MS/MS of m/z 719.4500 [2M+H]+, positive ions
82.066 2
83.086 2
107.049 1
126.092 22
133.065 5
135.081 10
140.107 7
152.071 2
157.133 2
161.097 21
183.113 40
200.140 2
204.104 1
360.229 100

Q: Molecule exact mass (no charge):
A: 359.2209
Q: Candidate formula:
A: C20H29N3O3
Q: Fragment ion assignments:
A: 360.229 C20H30N3O3+, 183.113 C9H15N2O2+, 161.097 C11H13O+, 135.081 C9H11O+, 126.092 C7H12NO+
Q: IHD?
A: 8
Q: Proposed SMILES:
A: C(C)Oc1ccc(C2CC2NC(=O)N2CCC(CC(=O)NC)CC2)cc1
Q: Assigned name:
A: N-[(1R,2S)-2-(4-ethoxyphenyl)cyclopropyl]-4-[(methylcarbamoyl)methyl]piperidine-1-carboxamide
Q: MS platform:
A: Bruker timsTOF Pro 2
Q: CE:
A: stepped 20/40/60 eV
Q: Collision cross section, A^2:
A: 273.7
